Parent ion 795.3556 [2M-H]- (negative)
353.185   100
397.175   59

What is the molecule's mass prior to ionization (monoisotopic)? 398.1817. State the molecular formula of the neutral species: C20H25F3N2O3. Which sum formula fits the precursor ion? C40H49F6N4O6-. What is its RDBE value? 8. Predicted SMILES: CN1CCCC(CNC(=O)C2(C(=O)O)CCC2)C1c1ccc(C(F)(F)F)cc1. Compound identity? 1-[({1-methyl-2-[4-(trifluoromethyl)phenyl]piperidin-3-yl}methyl)carbamoyl]cyclobutane-1-carboxylic acid. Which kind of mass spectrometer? Bruker timsTOF Pro 2. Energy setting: 40 eV. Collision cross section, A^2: 274.1.
